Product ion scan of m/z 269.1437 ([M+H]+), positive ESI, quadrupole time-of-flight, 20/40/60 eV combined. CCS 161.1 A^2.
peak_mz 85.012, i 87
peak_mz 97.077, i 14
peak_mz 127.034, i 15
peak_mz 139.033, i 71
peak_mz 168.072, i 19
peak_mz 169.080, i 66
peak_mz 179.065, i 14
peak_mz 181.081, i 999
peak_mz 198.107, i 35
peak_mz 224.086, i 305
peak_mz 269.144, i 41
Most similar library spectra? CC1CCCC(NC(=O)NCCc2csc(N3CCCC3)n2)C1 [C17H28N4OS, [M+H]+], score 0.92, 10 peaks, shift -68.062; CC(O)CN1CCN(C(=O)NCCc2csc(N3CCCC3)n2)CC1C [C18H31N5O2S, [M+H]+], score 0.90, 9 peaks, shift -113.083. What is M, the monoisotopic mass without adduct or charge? 268.1358. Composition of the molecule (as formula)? C12H20N4OS. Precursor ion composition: C12H21N4OS+. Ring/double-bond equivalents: 5. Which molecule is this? 3-ethyl-1-{2-[2-(pyrrolidin-1-yl)-1,3-thiazol-4-yl]ethyl}urea. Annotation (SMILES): CCNC(=O)NCCc1csc(N2CCCC2)n1.
